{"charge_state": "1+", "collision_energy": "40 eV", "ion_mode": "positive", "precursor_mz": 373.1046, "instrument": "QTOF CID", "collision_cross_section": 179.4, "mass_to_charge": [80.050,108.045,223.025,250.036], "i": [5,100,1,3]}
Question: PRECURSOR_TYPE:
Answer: [M+H]+
Question: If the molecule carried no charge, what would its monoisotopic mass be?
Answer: 372.0965
Question: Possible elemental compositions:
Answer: C12H22Cl2N4O5 (+1.6 ppm), C16H16ClF3N4O (+2.3 ppm), C18H16F4O4 (-3.1 ppm), C10H19F2N6O3PS (+7.6 ppm); 149 CHNOPSFCl formulas within 10 ppm
Question: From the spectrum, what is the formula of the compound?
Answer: C16H16ClF3N4O
Question: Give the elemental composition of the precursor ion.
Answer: C16H17ClF3N4O+
Question: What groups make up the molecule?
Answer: amide, pyridine, piperazine, trifluoromethyl, aryl chloride
Question: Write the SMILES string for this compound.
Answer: Cn1cccc1C(=O)N1CCN(c2ncc(C(F)(F)F)cc2Cl)CC1
